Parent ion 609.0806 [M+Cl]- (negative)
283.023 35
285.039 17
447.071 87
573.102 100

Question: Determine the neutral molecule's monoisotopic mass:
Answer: 574.1111
Question: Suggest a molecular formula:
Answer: C30H22O12
Question: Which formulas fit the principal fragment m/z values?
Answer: 573.102 C30H21O12-
Question: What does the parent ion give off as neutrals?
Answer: ClH (hydrogen chloride) to 573.102
Question: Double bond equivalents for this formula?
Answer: 20
Question: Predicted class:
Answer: Phenylpropanoids and polyketides / 2-arylbenzofuran flavonoids
Question: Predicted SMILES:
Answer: O=C1Oc2cc(O)c3c(c2C12c1c(O)cc(O)cc1OC2c1ccc(O)c(O)c1)OC(c1ccc(O)c(O)c1)C(O)C3
Question: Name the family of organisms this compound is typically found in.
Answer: Pinaceae
Question: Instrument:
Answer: Orbitrap ID-X
Question: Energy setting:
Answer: 20% (normalized)
